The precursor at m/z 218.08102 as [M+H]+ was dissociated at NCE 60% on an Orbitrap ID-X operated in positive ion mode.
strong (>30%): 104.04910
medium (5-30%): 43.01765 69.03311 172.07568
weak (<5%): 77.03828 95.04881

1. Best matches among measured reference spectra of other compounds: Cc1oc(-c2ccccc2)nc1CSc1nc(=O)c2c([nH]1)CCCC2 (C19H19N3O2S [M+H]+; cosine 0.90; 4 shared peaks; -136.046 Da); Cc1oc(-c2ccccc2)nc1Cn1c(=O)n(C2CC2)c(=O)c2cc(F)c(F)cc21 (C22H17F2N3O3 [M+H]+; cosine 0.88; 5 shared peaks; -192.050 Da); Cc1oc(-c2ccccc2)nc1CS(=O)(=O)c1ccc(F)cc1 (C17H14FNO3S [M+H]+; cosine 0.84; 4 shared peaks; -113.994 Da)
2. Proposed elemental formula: C12H11NO3
3. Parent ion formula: C12H12NO3+
4. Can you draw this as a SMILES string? Cc1oc(-c2ccccc2)nc1CC(=O)O
